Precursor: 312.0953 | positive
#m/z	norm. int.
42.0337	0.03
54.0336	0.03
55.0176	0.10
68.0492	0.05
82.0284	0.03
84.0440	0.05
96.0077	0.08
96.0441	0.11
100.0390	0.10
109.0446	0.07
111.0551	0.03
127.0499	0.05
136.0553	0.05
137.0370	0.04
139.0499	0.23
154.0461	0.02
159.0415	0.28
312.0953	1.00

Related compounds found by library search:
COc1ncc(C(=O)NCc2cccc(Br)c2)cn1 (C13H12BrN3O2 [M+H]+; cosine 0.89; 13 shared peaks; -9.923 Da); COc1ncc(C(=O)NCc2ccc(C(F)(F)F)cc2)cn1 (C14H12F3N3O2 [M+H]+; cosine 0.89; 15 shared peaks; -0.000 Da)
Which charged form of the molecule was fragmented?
[M+H]+
Neutral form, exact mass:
311.0882
What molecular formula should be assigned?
C14H12F3N3O2
Q: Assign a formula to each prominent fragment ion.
159.0415 C8H6F3+; 139.0499 C6H7N2O2+; 136.0553 C8H7FN+; 109.0446 C7H6F+
Compound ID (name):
2-METHOXY-N-{[2-(TRIFLUOROMETHYL)PHENYL]METHYL}PYRIMIDINE-5-CARBOXAMIDE
Can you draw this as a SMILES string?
COc1ncc(C(=O)NCc2ccccc2C(F)(F)F)cn1
Instrument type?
Orbitrap ID-X
Energy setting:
stepped or merged NCE 20/45/60
